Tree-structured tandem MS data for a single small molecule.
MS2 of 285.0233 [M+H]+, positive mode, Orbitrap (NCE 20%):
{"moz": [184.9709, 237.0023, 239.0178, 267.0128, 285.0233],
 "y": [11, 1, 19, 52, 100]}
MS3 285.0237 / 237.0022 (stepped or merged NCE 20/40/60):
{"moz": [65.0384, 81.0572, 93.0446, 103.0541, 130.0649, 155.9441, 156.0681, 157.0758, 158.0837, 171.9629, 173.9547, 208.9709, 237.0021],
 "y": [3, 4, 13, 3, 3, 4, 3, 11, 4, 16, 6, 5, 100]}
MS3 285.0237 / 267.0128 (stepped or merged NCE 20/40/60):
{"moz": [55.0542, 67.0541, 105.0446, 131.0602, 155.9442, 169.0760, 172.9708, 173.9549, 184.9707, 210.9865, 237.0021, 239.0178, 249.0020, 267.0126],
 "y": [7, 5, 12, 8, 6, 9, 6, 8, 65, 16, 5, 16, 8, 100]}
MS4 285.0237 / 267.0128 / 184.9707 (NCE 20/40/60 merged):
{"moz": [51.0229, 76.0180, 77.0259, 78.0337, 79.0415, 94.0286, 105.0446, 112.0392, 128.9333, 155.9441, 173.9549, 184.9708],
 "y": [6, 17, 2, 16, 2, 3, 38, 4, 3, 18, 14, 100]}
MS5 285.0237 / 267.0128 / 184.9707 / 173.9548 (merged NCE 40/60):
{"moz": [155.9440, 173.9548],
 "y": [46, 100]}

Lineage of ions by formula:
C11H14BrN2O2+, minus CH4O2 gives C10H10BrN2+
C11H14BrN2O2+, minus H2O gives C11H12BrN2O+, minus C5H6O gives C6H6BrN2+
Which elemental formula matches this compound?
C11H13BrN2O2
Structure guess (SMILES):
O=C(O)C1CCN(c2cccc(Br)n2)CC1
